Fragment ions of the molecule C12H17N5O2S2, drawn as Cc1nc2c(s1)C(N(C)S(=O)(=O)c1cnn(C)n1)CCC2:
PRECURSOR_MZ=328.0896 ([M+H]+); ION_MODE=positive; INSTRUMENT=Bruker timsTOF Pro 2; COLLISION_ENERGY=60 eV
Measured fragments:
strong (>30%): 126.0381 139.0334 152.0538 153.0489 167.0647
medium (5-30%): 77.0387 80.0497 98.0068 111.0272 112.0223 138.0255 138.0386 140.0537 150.0383 155.0483 181.0803
